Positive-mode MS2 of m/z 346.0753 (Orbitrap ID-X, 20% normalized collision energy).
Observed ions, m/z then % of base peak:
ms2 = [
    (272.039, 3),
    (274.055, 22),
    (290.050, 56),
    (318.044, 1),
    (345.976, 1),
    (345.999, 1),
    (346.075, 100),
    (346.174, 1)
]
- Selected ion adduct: [M+H]+
- Formulas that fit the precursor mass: C17H13ClFN3O2 (0.0 ppm), C10H10ClF2N9O (+4.4 ppm), C15H18ClFNO3P (-4.8 ppm); 44 CHNOPSFCl formulas within 5 ppm
- Give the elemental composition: C17H13ClFN3O2
- Assign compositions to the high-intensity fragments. 290.050 C14H10ClFN3O+; 274.055 C14H10ClFN3+; 272.039 C14H8ClFN3+
- How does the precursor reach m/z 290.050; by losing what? C3H4O
- Connectivity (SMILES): CCOC(=O)c1nc(Nc2ccc(F)c(Cl)c2)c2ccccc2n1
